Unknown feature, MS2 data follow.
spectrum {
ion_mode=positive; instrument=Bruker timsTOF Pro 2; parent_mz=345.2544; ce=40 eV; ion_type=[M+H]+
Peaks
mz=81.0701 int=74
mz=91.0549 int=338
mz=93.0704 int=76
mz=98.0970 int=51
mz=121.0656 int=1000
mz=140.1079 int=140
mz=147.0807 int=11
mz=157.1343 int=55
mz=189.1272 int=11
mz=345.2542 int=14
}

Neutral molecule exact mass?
344.2464
Precursor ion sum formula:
C21H33N2O2+
Fragment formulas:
157.1343 C8H17N2O+, 140.1079 C8H14NO+, 121.0656 C8H9O+, 98.0970 C6H12N+, 93.0704 C7H9+, 91.0549 C7H7+, 81.0701 C6H9+
State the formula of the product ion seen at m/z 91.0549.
C7H7+
Seeing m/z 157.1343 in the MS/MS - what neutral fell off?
C13H16O
Which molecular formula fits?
C21H32N2O2
Which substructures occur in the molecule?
amide, methoxy, secondary amine, benzene ring
Predicted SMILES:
COc1ccccc1C1(CNC2CCC(NC(C)=O)CC2)CCCC1
